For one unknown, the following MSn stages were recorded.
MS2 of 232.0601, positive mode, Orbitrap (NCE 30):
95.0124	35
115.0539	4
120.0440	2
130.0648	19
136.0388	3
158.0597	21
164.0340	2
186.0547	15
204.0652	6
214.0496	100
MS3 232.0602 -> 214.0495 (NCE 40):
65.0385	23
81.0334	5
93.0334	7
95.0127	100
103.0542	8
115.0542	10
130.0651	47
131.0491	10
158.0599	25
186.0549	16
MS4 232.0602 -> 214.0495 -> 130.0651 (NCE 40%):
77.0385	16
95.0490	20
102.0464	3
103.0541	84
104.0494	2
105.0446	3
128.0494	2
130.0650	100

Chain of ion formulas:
C12H10NO4+ -(H2O)-> C12H8NO3+
Adduct: [M+H]+
Formula: C12H9NO4
Smiles: O=C(O)c1cccc(NC(=O)c2ccco2)c1
Name: 3-(furan-2-amido)benzoic acid
